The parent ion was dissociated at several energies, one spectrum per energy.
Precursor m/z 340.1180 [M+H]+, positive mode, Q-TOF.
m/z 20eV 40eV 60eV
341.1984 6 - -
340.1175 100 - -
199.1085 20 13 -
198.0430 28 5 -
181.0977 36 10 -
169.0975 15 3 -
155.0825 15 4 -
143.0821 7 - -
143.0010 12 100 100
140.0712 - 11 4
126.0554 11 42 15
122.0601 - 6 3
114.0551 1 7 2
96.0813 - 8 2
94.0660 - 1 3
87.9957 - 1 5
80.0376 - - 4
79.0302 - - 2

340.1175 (C14H19ClN5O3+) dominates at low energy and 143.0010 (C5H4ClN2O+) at high energy.
Label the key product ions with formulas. 198.0430 C8H9ClN3O+, 181.0977 C9H13N2O2+, 169.0975 C8H13N2O2+, 155.0825 C7H11N2O2+, 143.0010 C5H4ClN2O+, 140.0712 C7H10NO2+, 126.0554 C6H8NO2+. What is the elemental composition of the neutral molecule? C14H18ClN5O3. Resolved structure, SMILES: CNC(=O)C1CC(=O)N(C2CN(C(=O)c3c(Cl)cnn3C)C2)C1. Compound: 1-[1-(4-chloro-1-methyl-1H-pyrazole-5-carbonyl)azetidin-3-yl]-N-methyl-5-oxopyrrolidine-3-carboxamide.
